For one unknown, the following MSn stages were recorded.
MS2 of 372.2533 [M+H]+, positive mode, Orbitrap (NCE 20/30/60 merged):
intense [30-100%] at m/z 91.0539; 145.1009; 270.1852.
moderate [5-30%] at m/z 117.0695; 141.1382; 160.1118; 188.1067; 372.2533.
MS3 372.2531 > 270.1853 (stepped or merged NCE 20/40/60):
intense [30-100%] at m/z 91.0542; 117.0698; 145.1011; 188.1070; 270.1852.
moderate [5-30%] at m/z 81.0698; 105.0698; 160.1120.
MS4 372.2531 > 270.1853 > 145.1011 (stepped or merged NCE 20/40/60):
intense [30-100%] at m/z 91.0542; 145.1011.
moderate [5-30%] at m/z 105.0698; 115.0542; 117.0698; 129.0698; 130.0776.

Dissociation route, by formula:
C23H34NO3+ -(C5H10O2)-> C18H24NO+ -(C7H11NO)-> C11H13+
Question: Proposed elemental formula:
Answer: C23H33NO3
Question: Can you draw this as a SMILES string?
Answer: O=C(C1CCC(OCC2CCCO2)CC1)N1CCC(c2ccccc2)CC1
